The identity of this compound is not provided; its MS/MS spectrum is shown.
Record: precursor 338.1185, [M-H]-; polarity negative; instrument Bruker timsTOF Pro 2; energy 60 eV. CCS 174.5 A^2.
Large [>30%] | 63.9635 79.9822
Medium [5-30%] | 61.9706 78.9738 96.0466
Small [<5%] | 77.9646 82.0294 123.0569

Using [M-H]-, the arithmetic 338.1185 + 1.0073 gives 339.1258 Da for M.
At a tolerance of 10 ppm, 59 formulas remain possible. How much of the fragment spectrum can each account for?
C15H21N3O4S +1.5 ppm, 100%
C12H22FN3O5S -1.9 ppm, 100%
C13H26NO5PS -3.4 ppm, 100%
C14H26ClNO4S -3.9 ppm, 100%
Result: C15H21N3O4S (+1.5 ppm, RDBE 7). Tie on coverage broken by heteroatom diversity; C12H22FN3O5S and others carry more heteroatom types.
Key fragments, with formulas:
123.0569 C6H7N2O-, loss of C9H13NO3S
96.0466 C5H6NO-, loss of C10H14N2O3S
79.9822 H2NO2S-, loss of C15H18N2O2
78.9738 HNO2S-, loss of C15H19N2O2
77.9646 NO2S-, loss of C15H20N2O2
63.9635 O2S-, loss of C15H20N3O2
61.9706 NOS-, loss of C15H20N2O3
Hence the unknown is Cc1noc(C)c1C(C)NS(=O)(=O)N1CCCC1c1ccco1, corresponding to C15H21N3O4S.
